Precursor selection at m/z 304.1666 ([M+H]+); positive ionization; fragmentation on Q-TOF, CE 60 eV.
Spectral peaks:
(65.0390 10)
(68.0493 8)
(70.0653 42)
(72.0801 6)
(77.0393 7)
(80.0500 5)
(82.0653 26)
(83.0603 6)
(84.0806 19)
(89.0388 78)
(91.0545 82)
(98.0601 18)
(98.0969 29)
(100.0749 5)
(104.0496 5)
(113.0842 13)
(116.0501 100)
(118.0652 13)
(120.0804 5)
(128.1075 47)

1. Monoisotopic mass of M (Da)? 303.1583
2. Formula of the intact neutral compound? C16H21N3O3
3. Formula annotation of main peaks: 128.1075 C7H14NO+, 98.0969 C6H12N+, 91.0545 C7H7+, 89.0388 C7H5+, 70.0653 C4H8N+
4. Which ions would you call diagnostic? 77.0393 = phenyl
5. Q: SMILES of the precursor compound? C1CN(CCn2c(-c3ccccc3C)noc2=O)CC(C)O1
6. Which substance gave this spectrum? 4-[2-(2-methylmorpholin-4-yl)ethyl]-3-(2-methylphenyl)-4,5-dihydro-1,2,4-oxadiazol-5-one
